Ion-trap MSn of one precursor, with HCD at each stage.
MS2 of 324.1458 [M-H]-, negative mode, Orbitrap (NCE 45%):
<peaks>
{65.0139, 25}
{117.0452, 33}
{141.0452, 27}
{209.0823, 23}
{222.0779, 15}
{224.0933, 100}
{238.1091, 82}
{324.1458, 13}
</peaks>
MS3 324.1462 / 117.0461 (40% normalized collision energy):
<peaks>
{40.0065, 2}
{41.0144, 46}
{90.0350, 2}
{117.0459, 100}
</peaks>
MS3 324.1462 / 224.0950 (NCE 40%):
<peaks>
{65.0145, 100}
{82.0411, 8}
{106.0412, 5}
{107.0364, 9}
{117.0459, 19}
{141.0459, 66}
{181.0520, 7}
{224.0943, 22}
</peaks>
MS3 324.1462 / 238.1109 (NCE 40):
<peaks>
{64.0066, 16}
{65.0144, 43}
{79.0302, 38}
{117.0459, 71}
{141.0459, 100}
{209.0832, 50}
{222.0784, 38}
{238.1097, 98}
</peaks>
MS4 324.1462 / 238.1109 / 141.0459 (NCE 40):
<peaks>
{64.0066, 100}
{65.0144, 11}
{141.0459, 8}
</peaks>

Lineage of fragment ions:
C17H18N5O2-, minus C5H8O2 gives C12H10N5-
C17H18N5O2-, minus C4H6O2 gives C13H12N5-
FORMULA	C17H19N5O2
SMILES	Cc1nc(NCC2(O)CCOC2)c2cnn(-c3ccccc3)c2n1
